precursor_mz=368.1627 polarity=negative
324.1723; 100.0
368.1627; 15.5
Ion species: [M-H]-
Monoisotopic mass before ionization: 369.1689
Formula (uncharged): C20H23N3O4
Which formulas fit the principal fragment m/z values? 324.1723 C19H22N3O2-
What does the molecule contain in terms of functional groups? carboxylic acid; amide; tertiary amine; benzene ring; pyridine; morpholine
Deduced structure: CC1CN(Cc2ccccc2NC(=O)c2ccc(C(=O)O)nc2)CC(C)O1
Name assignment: 5-({2-[(2,6-dimethylmorpholin-4-yl)methyl]phenyl}carbamoyl)pyridine-2-carboxylic acid
Instrument: Bruker timsTOF Pro 2
Energy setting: 20 eV
CCS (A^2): 192.8
